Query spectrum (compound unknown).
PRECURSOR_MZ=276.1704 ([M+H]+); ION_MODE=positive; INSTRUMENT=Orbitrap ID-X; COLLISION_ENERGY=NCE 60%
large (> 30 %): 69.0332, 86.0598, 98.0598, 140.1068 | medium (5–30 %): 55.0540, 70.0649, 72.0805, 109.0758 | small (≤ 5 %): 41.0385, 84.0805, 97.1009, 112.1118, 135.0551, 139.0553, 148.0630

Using [M+H]+, the arithmetic 276.1704 - 1.0073 gives 275.1631 Da for M.
The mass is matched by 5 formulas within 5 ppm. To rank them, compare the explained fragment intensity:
C15H21N3O2 -0.9 ppm, 100%
C8H18FN9O +4.7 ppm, 99%
C10H22ClN7 +2.2 ppm, 24%
C8H21N9S -3.4 ppm, 23%
Rather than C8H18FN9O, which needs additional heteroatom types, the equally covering C15H21N3O2 is selected (-0.9 ppm, RDBE 7).
Product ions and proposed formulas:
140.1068 C8H14NO+, loss of C7H8N2O
112.1118 C7H14N+, loss of C8H8N2O2
109.0758 C6H9N2+, loss of C9H13NO2
98.0598 C5H8NO+, loss of C10H14N2O
86.0598 C4H8NO+, loss of C11H14N2O
72.0805 C4H10N+, loss of C11H12N2O2; valine immonium
70.0649 C4H8N+, loss of C11H14N2O2; pyrrolinium (proline/pyrrolidine immonium)
69.0332 C4H5O+, loss of C11H17N3O
55.0540 C4H7+, loss of C11H15N3O2
Taken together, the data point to Cc1ccncc1NC(=O)C(C(C)C)N1CCCC1=O (C15H21N3O2).
